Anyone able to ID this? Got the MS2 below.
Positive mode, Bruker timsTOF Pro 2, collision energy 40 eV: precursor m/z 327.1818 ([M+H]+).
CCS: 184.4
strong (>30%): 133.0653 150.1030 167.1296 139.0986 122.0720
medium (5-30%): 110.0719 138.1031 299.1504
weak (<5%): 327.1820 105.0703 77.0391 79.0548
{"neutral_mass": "326.1743", "precursor_ion": "C18H23N4O2+", "formula": "C18H22N4O2", "rdbe": "10", "groups": "amide; benzene ring", "smiles": "C(NC(=O)Cc1ccc2c(c1)CCO2)c1nnc(C2CCC2)n1C"}
